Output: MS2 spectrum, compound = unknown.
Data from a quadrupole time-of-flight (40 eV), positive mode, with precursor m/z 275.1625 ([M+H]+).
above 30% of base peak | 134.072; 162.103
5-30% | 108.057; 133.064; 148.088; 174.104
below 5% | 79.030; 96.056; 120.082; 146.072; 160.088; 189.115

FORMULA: C13H18N6O
SMILES: COCc1n[nH]c(C2CCCCN2c2ncccn2)n1
